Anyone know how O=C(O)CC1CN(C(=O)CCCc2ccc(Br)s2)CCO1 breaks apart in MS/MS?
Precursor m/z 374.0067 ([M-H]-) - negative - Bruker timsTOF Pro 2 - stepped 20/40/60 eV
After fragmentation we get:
mz_array = { 78.9195, 144.0663, 246.9433, 374.0077 };
intensity_array = { 616, 126, 705, 1000 };
label = ["Br-", "C6H10NO3-", "", "C14H17BrNO4S-"]
Ion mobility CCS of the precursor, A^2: 178.8
